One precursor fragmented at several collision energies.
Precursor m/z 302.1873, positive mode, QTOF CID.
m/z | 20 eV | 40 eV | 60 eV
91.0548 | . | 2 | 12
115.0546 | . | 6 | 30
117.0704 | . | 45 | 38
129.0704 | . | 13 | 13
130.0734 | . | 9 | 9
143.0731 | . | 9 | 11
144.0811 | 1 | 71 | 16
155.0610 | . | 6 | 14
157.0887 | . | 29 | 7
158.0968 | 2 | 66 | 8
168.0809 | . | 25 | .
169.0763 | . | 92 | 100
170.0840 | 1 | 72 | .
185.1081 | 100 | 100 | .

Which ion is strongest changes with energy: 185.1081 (C12H13N2+) at the low end, 169.0763 (C11H9N2+) at the high end.
adduct	[M+H]+
fragments	185.1081 C12H13N2+, 170.0840 C11H10N2+, 169.0763 C11H9N2+, 168.0809 C12H10N+, 158.0968 C11H12N+, 157.0887 C11H11N+, 155.0610 C10H7N2+, 144.0811 C10H10N+
formula	C17H23N3O2
smiles	Cc1ccc(CNCC2(O)CCOC2)c(-c2cnn(C)c2)c1
name	3-[({[4-methyl-2-(1-methyl-1H-pyrazol-4-yl)phenyl]methyl}amino)methyl]oxolan-3-ol
